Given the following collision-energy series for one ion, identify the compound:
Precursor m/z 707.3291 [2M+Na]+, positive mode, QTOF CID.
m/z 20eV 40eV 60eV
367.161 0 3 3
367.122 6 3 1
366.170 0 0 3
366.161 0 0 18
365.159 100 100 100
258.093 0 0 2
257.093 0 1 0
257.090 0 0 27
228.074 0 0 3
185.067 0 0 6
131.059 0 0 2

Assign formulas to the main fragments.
365.159 C18H22N4NaO3+, 257.090 C12H14N2NaO3+
Molecular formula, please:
C18H22N4O3
Connectivity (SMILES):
Cc1cccc(NC(=O)CCNC(=O)c2noc3c2CCCCC3)n1
